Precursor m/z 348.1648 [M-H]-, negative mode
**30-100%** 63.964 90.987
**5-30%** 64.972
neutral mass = 349.1712
candidate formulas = C19H27NO3S (+2.6 ppm), C12H27F3N3O3P (-6.1 ppm), C13H27ClF3N3O2 (-6.6 ppm), C16H29Cl2N3O (+9.5 ppm); 38 CHNOPSFCl formulas within 10 ppm
formula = C19H27NO3S
rdbe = 7
smiles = Cc1ccccc1C1(CNC(=O)C2CCS(=O)(=O)C2)CCCCC1
instrument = Bruker timsTOF Pro 2
collision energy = 60 eV
ccs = 186.7
